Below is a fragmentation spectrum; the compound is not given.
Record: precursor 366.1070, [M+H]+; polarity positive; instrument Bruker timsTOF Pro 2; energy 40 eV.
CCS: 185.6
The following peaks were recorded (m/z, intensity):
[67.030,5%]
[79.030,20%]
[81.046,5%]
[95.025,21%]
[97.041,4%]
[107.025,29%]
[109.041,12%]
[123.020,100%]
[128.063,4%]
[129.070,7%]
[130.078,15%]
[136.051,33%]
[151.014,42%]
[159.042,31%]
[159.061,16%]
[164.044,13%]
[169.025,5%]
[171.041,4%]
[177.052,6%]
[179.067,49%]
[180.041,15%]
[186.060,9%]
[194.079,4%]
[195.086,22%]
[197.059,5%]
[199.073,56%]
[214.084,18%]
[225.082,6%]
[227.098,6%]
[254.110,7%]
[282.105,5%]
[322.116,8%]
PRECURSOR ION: C17H15F3N3O3+
FORMULA: C17H14F3N3O3
SMILES: O=C(O)c1cnc(C(=O)N2CCC(c3cccc(C(F)(F)F)c3)C2)cn1
